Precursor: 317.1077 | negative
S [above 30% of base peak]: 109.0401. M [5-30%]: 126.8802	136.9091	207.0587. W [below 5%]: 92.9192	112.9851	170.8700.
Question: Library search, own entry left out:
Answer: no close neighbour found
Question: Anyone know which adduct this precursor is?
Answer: [M-H]-
Question: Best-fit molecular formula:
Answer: C15H18N4O2S
Question: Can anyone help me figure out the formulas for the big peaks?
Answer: 109.0401 C5H5N2O-
Question: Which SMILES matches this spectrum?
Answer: Cc1ccc(OC2CCN(C(=O)Nc3cccs3)CC2)nn1
Question: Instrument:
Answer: Orbitrap ID-X
Question: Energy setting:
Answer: NCE 30%
